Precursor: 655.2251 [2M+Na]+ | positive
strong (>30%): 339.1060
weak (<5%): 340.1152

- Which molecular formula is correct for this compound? C15H16N4O4
- MS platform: Bruker timsTOF Pro 2
- Collision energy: 20 eV
- CCS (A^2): 249.9
